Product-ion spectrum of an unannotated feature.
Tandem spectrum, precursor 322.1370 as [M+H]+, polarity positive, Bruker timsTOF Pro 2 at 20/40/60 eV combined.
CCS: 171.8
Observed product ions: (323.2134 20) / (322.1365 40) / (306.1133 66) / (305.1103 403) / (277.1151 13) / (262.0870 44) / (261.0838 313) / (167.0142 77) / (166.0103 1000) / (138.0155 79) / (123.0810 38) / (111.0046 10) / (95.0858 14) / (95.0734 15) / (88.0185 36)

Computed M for [M+H]+: 322.1370 - 1.0073 = 321.1297
How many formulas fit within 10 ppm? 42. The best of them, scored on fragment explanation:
C17H21FNO2P +1.0 ppm, 39%
C11H23N5O2S2 +1.3 ppm, 89%
C7H19F3N7O2P +2.3 ppm, 38%
C16H17F2N3O2 +2.6 ppm, 90%
Fragments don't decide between C16H17F2N3O2 and C11H23N5O2S2 here. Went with C16H17F2N3O2 (+2.6 ppm, RDBE 9).
Assigned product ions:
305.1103 C16H15F2N2O2+, loss of ammonia (H3N)
261.0838 C14H11F2N2O+, loss of C2H7NO
166.0103 C8H2F2NO+, loss of C8H16N2O
138.0155 C7H2F2N+, loss of C9H16N2O2
Likely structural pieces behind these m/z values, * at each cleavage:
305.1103 *C(=O)CC1CCCN(C(=O)c2c(F)cc(C#N)cc2F)CC1
261.0838 *C1CCCN(C(=O)c2c(F)cc(C#N)cc2F)CC1
166.0103 *C(=O)c1c(F)cc(C#N)cc1F
138.0155 *c1c(F)cc(C#N)cc1F
The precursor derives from 2-[1-(4-cyano-2,6-difluorobenzoyl)azepan-4-yl]acetamide (C16H17F2N3O2), SMILES N#Cc1cc(F)c(C(=O)N2CCCC(CC(N)=O)CC2)c(F)c1.
